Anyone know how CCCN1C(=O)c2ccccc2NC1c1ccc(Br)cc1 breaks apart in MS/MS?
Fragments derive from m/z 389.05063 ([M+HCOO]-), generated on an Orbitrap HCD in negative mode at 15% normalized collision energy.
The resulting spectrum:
Major [30-100%]: m/z 343.04459 [C17H16BrN2O-]	44.99766
Moderate [5-30%]: m/z 145.04015 [C8H5N2O-]	61.98780
